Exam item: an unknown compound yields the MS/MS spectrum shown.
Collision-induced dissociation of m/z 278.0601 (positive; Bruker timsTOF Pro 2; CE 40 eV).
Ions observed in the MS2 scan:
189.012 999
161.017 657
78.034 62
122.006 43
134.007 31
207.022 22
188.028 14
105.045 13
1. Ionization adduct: [M+H]+
2. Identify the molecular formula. C12H11N3O3S
3. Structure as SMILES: O=C(O)CCNC(=O)c1csc(-c2ccccn2)n1
4. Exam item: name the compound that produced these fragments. 3-{[2-(pyridin-2-yl)-1,3-thiazol-4-yl]formamido}propanoic acid
